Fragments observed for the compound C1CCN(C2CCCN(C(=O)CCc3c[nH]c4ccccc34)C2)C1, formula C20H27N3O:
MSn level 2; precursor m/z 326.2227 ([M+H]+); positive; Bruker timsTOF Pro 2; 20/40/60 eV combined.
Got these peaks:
84.081/71 "C5H10N+" | 126.092/12 "C7H12NO+" | 130.066/63 "C9H8N+" | 255.150/10 "C16H19N2O+" | 326.223/100 "C20H28N3O+"
CCS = 167.8
